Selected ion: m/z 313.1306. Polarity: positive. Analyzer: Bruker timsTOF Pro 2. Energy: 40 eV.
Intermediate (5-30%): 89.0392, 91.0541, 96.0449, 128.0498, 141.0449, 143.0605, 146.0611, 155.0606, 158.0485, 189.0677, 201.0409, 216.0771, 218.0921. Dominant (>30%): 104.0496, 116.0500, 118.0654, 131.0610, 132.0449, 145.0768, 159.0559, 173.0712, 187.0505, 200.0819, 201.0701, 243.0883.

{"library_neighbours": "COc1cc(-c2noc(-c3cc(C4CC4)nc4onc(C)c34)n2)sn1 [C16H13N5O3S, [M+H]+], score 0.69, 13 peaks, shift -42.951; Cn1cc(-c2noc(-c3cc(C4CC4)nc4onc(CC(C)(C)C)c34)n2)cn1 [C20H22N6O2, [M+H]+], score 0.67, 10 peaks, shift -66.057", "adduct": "[M+H]+", "formula": "C16H16N4O3", "smiles": "o1nc(C2CCOC2)nc1-c1cc(C2CC2)nc2onc(C)c12"}
